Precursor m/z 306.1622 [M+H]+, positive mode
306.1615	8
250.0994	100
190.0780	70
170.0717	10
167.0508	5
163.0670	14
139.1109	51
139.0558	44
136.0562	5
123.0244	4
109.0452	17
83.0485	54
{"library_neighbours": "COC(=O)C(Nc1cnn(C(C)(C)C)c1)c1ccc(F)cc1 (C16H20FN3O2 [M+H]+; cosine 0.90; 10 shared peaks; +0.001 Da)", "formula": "C16H20FN3O2", "diagnostic_ions": "109.0452 = fluorobenzyl", "smiles": "COC(=O)C(Nc1cnn(C(C)(C)C)c1)c1ccccc1F", "instrument": "Bruker timsTOF Pro 2", "collision_energy": "20/40/60 eV combined", "ccs": "172.7"}
